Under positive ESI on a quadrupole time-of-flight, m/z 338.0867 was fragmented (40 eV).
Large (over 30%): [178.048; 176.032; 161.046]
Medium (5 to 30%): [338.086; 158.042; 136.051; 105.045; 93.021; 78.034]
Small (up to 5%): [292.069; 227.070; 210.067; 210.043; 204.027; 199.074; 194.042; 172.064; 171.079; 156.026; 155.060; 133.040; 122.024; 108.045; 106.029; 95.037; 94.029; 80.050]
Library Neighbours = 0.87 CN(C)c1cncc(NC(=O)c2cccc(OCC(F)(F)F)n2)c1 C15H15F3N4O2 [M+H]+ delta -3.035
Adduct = [M+H]+
Neutral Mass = 337.0787
Formula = C14H10F3N5O2
Precursor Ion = C14H11F3N5O2+
Fragments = 178.048 C7H7F3NO+, 176.032 C7H5F3NO+, 161.046 C7H5N4O+, 158.042 C7H6F2NO+, 78.034 C5H4N+
Groups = amide, benzene ring, pyridine, trifluoromethyl
Smiles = O=C(Nc1ccc2[nH]nnc2c1)c1cccc(OCC(F)(F)F)n1
